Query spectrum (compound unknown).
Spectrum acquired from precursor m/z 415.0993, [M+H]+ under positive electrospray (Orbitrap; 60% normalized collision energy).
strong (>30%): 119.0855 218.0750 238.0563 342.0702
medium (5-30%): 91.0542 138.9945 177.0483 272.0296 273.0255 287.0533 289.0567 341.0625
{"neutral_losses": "C3H6O2 (C3H6O2 (methyl acetate or propionic acid)) to 341.0625", "formula": "C20H19ClN4O2S", "smiles": "COC(=O)CC1N=C(c2ccc(Cl)cc2)c2c(sc(C)c2C)-n2c(C)nnc21"}
